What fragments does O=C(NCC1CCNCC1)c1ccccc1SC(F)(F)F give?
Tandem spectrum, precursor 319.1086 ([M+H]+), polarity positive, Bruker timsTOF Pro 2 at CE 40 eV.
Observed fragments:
strong (>30%): 98.0970 [C6H12N+] 204.9937 [C8H4F3OS+]
medium (5-30%): 135.9982 154.9966 176.9986 [C7H4F3S+] 206.9889
CCS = 165.7
